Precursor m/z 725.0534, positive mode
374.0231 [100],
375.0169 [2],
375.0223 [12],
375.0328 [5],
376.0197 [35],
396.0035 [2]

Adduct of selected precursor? [2M+Na]+
Which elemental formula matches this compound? C16H14ClNO4S
The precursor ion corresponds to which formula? C32H28Cl2N2NaO8S2+
Any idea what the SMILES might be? O1CCN(C(=O)c2ccc(-c3ccc(Cl)cc3)s2)CC1C(=O)O
Which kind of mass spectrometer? Bruker timsTOF Pro 2
Energy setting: 20/40/60 eV combined
Collision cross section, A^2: 254.2
